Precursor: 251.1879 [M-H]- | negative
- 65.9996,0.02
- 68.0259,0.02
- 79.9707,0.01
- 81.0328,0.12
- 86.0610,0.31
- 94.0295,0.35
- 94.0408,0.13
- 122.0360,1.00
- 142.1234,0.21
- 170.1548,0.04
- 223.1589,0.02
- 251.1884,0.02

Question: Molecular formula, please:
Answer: C13H24N4O
Question: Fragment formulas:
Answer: 170.1548 C10H20NO-; 142.1234 C8H16NO-; 122.0360 C5H4N3O-; 94.0408 C4H4N3-; 86.0610 C4H8NO-; 81.0328 C5H5O-
Question: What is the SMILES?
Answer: CCC(CC)CN(CC)C(=O)CCc1c[nH]nn1
Question: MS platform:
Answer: Bruker timsTOF Pro 2
Question: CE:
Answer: 40 eV
Question: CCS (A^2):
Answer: 163.7
